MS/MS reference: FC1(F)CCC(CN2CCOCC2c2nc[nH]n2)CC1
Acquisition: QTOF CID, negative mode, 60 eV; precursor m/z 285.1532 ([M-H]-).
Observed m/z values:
BEGIN PEAKS
265.146 ... 43 [C13H18FN4O-]
121.051 ... 27 [C5H5N4-]
110.036 ... 35 [C4H4N3O-]
94.042 ... 1000
93.021 ... 120 [C3HN4-]
82.041 ... 67 [C3H4N3-]
81.033 ... 63 [C5H5O-]
END PEAKS
Collision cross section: 162.0
